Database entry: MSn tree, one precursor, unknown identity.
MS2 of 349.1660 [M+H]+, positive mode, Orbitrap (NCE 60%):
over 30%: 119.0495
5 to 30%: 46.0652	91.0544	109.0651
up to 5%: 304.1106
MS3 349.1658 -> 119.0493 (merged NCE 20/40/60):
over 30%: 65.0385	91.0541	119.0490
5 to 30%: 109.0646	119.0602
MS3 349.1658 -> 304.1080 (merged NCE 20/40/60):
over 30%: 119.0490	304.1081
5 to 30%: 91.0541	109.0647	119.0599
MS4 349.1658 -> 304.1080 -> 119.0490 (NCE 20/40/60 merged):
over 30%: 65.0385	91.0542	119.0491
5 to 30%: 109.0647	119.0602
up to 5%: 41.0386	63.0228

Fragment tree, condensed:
C20H21N4O2+ -(C12H14N4O)-> C8H7O+
C20H21N4O2+ -(C2H7N)-> C18H14N3O2+ -(C10H7N3O)-> C8H7O+
1. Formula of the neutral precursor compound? C20H20N4O2
2. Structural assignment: c1(C(=O)Nc2c(C(=O)N(C)C)cnn2-c2ccccc2)ccc(C)cc1
